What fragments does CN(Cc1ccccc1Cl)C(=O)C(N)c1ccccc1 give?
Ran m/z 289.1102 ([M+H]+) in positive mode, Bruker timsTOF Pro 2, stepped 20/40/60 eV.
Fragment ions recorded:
peak_mz = 79.0551 height = 14, peak_mz = 106.0655 height = 52, peak_mz = 125.0158 height = 100, peak_mz = 154.0423 height = 21, peak_mz = 156.0580 height = 17, peak_mz = 165.0704 height = 13, peak_mz = 201.0471 height = 16, peak_mz = 244.0892 height = 46
CCS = 165.7
